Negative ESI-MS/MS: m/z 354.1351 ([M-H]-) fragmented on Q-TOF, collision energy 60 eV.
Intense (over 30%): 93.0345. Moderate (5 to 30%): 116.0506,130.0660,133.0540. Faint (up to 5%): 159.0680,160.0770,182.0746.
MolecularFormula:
C20H21NO5
Structural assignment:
O=C(O)CC1COCCN1C(=O)c1ccc(COc2ccccc2)cc1
